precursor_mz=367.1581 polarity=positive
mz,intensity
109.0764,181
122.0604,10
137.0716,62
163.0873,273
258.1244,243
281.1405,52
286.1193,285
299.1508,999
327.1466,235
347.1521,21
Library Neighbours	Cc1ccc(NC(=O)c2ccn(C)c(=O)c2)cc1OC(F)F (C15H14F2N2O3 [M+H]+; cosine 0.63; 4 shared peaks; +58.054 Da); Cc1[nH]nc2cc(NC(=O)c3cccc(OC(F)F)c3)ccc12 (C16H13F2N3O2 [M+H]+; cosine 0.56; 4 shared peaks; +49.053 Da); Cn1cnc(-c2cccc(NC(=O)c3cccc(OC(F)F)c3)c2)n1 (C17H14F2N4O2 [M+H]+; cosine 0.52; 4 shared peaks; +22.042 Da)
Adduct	[M+H]+
Candidate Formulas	C17H20F2N4O3 (+1.3 ppm), C13H25F3O8 (+1.8 ppm), C22H23ClN2O (+2.5 ppm); 84 CHNOPSFCl formulas within 10 ppm
Formula	C17H20F2N4O3
Smiles	CNC(=O)COc1cccc(NC(=O)Cc2c(C)nn(C(F)F)c2C)c1
Instrument	Bruker timsTOF Pro 2
Collision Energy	20 eV
Ccs	173.3
